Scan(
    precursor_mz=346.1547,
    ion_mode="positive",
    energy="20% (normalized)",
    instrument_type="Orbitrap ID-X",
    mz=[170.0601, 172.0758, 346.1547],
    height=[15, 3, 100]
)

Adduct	[M+H]+
Candidate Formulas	C21H19N3O2 (-0.9 ppm), C18H23ClF3N (+0.9 ppm), C12H21FN7O2P (-1.2 ppm), C16H19F4N3O (+2.9 ppm), C10H21F2N5O6 (+4.2 ppm); 30 CHNOPSFCl formulas within 5 ppm
Formula	C21H19N3O2
Smiles	Cc1ccnc2ccc(C(=O)N3Cc4ccccc4CC3C(N)=O)cc12
